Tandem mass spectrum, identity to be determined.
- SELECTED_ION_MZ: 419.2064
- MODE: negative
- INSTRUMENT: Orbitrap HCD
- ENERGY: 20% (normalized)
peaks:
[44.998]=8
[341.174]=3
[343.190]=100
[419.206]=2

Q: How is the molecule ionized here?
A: [M+HCOO]-
Q: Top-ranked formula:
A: C22H30O5
Q: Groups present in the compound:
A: ketone; alcohol; steroid-type tetracycle
Q: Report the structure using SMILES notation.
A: CC1CC2C(C(O)CC3(C)C2CCC3(O)C(=O)CO)C2(C)C=CC(=O)C=C12
Q: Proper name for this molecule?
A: methylprednisolone
